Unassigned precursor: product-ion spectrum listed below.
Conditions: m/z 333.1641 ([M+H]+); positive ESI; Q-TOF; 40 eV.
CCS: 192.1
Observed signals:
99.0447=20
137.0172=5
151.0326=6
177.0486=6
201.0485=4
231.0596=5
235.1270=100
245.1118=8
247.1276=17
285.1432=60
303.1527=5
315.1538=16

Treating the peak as [M+H]+ leaves a neutral of 333.1641 - 1.0073 = 332.1568 Da.
Got 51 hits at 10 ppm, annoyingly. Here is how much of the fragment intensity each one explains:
C18H24N2O2S +2.9 ppm, 100%
C17H26ClFO3 +4.1 ppm, 100%
C16H26FO4P +4.7 ppm, 100%
The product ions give C18H24N2O2S and C17H26ClFO3 the same support; formula: C18H24N2O2S (+2.9 ppm, RDBE 8).
Peak-by-peak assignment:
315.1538 C18H23N2OS+, loss of water (H2O)
285.1432 C17H21N2S+, loss of CH4O2
247.1276 C14H19N2S+, loss of C4H6O2
245.1118 C14H17N2S+, loss of C4H8O2
235.1270 C13H19N2S+, loss of C5H6O2
151.0326 C7H7N2S+, loss of C11H18O2
99.0447 C5H7O2+, loss of C13H18N2S
Proposed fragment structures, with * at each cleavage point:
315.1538 *CCC(C*)C(=O)Nc1sc2c(c1C#N)CCC(C(C)(C)C)C2
235.1270 *Nc1sc2c(c1C#N)CCC(C(C)(C)C)C2
99.0447 *C(=O)C1CCOC1
The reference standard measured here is N-(6-tert-butyl-3-cyano-4,5,6,7-tetrahydro-1-benzothiophen-2-yl)oxolane-3-carboxamide, C18H24N2O2S, CC(C)(C)C1CCc2c(sc(NC(=O)C3CCOC3)c2C#N)C1.
